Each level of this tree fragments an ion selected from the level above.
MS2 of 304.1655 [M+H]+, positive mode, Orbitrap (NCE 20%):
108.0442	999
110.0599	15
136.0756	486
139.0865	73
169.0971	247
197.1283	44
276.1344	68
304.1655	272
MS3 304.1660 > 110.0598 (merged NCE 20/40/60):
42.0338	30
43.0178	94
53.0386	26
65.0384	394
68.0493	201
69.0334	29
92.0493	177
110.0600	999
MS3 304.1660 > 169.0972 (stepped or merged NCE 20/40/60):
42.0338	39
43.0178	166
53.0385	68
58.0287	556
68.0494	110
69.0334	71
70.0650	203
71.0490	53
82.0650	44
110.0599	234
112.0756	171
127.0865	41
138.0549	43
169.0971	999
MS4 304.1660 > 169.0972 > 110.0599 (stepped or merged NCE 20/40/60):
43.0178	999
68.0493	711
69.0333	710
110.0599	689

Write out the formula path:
C16H22N3O3+ -(C10H14N2O2)-> C6H8NO+
C16H22N3O3+ -(C8H9NO)-> C8H13N2O2+ -(C2H5NO)-> C6H8NO+
{"formula": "C16H21N3O3", "smiles": "CCOc1ncccc1CN(C)C(=O)Cc1c(C)noc1C", "name": "2-(3,5-DIMETHYL-1,2-OXAZOL-4-YL)-N-[(2-ETHOXYPYRIDIN-3-YL)METHYL]-N-METHYLACETAMIDE"}
